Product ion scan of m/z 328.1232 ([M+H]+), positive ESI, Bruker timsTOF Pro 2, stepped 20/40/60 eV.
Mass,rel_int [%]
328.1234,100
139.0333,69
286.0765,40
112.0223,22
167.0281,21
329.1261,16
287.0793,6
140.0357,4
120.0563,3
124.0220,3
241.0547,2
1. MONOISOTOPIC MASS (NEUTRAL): 327.1154
2. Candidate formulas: C16H17N5OS (+1.7 ppm), C11H23FN3O3PS (-6.9 ppm), C13H21N5OS2 (-8.6 ppm), C9H22N5O4PS (+8.9 ppm), C13H27ClNO2PS (-9.0 ppm); 50 CHNOPSFCl formulas within 10 ppm
3. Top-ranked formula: C16H17N5OS
4. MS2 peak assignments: 286.0765 C13H12N5OS+
5. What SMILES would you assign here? Cc1csc(-c2cnc(C=Cc3ccnn3C(C)C)[nH]c2=O)n1
